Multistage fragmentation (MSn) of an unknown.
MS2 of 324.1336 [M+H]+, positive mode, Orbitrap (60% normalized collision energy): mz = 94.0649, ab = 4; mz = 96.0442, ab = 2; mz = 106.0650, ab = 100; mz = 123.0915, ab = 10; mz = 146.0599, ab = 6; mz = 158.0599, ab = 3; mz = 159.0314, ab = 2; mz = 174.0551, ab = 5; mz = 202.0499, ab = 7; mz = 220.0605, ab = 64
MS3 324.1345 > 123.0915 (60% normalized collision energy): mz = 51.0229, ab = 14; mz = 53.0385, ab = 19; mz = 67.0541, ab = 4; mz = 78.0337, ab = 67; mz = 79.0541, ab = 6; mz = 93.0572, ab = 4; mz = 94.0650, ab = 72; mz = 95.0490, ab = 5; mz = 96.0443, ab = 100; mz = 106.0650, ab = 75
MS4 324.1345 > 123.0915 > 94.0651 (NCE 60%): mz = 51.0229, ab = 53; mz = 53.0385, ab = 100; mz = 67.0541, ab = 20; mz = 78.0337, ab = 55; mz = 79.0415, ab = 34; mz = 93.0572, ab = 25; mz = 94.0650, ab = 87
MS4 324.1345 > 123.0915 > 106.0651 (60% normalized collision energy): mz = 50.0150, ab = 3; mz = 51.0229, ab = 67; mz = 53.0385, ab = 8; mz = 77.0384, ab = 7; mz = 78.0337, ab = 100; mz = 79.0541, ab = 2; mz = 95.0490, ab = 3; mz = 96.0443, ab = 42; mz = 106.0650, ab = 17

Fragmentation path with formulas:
C18H18N3O3+ -(C11H7NO3)-> C7H11N2+ -(CH3N)-> C6H8N+
C18H18N3O3+ -(C11H7NO3)-> C7H11N2+ -(H3N)-> C7H8N+
{"formula": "C18H17N3O3", "smiles": "COc1ccc2c(=O)c(C(=O)NCCc3ccccn3)c[nH]c2c1"}
